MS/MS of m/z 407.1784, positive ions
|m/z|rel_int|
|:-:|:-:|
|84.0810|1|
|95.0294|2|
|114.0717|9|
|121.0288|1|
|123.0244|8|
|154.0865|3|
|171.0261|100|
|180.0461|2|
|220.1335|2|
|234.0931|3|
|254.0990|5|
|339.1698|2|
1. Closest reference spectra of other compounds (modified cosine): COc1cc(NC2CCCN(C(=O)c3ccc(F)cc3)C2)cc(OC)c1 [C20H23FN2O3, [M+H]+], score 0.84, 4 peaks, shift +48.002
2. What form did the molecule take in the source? [M+H]+
3. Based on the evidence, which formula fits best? C21H24F2N2O4
4. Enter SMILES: c1(C(=O)N2CCCC(Nc3cc(OC)cc(OC)c3)C2)ccccc1OC(F)F
5. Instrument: Bruker timsTOF Pro 2
6. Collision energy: 40 eV
7. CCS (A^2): 191.1
